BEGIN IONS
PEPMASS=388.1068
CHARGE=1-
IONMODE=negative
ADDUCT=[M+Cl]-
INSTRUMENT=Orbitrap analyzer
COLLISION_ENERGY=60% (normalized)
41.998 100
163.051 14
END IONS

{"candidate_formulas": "C11H20F5N3O4 (0.0 ppm), C19H19N3O4 (-0.4 ppm), C19H25ClFNS (-1.8 ppm), C8H22ClF2N7O4 (-4.5 ppm); 33 CHNOPSFCl formulas within 5 ppm", "formula": "C19H19N3O4", "fragments": "163.051 C8H7N2O2-; 41.998 CNO-", "diagnostic_ions": "41.998 = cyanate", "smiles": "COc1cccc(N2CC(NC(=O)c3cccc(C(N)=O)c3)CC2=O)c1"}
